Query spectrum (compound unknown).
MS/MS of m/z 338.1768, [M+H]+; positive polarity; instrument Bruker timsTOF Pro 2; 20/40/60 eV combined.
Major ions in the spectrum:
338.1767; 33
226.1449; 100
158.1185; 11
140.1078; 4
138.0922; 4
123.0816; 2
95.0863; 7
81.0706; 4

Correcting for [M+H]+, the parent compound comes out at 338.1768 - 1.0073 = 337.1695 Da.
Accurate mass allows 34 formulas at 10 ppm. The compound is C18H24FNO4 (+1.7 ppm, 7 rings plus double bonds).
Which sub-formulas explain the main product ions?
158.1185 C8H16NO2+, loss of C10H9FO2
140.1078 C8H14NO+, loss of C10H11FO3
95.0863 C7H11+, loss of C11H14FNO4
81.0706 C6H9+, loss of C12H16FNO4
Fragments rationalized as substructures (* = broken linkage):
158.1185 *N1CCC(CCC(=O)O)CC1
This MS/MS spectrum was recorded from O=C(O)CCC1CCN(C(=O)CCCOc2ccc(F)cc2)CC1, which has the formula C18H24FNO4.
